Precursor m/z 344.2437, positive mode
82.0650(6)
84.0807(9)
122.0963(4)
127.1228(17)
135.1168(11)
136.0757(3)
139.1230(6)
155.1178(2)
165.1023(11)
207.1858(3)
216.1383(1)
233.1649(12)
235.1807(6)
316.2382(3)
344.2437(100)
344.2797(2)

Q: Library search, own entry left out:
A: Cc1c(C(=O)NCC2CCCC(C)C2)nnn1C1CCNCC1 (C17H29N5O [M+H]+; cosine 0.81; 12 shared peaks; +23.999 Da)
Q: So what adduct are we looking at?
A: [M+H]+
Q: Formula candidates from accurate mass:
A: C14H29F4N5 (+1.5 ppm), C18H33NO5 (+1.6 ppm), C19H29N5O (-2.3 ppm); 5 CHNOPSFCl formulas within 5 ppm
Q: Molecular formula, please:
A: C19H29N5O
Q: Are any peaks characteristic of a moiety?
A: 84.0807 = tetrahydropyridinium (piperidine type)
Q: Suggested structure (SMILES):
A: Cc1c(C(=O)NC23CC4CC(CC(C4)C2)C3)nnn1C1CCNCC1
Q: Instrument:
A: Orbitrap ID-X
Q: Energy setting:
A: NCE 20%
